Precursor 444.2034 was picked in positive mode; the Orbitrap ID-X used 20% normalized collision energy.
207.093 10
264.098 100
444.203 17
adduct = [M+H]+
formula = C22H26FN5O4
smiles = COCCn1c(C(=O)N2CCN(c3ccccc3F)CC2)cc2c(=O)n(C)c(=O)n(C)c21
